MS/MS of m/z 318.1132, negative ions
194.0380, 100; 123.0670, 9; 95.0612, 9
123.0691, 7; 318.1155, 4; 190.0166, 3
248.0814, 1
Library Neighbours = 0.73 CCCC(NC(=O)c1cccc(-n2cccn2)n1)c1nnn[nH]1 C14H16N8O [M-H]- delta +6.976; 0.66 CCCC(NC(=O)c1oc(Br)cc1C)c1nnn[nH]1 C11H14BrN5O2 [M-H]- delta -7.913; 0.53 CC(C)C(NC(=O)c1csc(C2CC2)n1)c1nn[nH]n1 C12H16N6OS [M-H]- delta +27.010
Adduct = [M-H]-
Formula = C15H18ClN5O
Smiles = CCCC(NC(=O)C1CC1c1cccc(Cl)c1)c1nnn[nH]1
Instrument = Bruker timsTOF Pro 2
Collision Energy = 40 eV
Ccs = 186.8
